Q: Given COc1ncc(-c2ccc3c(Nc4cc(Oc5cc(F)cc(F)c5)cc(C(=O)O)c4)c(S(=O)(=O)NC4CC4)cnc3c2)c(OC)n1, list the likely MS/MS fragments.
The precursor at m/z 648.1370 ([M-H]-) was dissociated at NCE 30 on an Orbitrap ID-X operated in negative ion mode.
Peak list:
483.126/100%
383.080/99%
513.173/46%
485.142/39%
527.116/26%
400.107/21%
129.016/14%
220.057/11%
